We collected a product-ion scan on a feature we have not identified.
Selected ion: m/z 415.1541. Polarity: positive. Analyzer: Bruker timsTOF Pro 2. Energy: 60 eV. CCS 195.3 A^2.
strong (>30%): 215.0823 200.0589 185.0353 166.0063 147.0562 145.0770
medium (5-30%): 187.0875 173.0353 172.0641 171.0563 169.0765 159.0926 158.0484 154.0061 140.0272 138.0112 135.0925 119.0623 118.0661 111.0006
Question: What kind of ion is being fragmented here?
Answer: [M+H]+
Question: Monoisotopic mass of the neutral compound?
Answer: 414.1459
Question: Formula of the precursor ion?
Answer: C21H24ClN4O3+
Question: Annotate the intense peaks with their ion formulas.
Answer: 215.0823 C12H11N2O2+, 185.0353 C10H5N2O2+, 166.0063 C8H5ClNO+, 159.0926 C10H11N2+, 118.0661 C8H8N+
Question: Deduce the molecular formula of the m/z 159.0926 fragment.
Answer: C10H11N2+
Question: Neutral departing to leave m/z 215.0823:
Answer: C9H13ClN2O
Question: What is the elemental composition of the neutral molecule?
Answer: C21H23ClN4O3
Question: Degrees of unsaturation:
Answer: 12
Question: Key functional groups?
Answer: amide; lactam; aniline nitrogen; benzene ring; aryl chloride
Question: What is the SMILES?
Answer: CCNC(=O)c1ccc(Cl)cc1NCC(=O)N1c2ccccc2NC(=O)CC1C
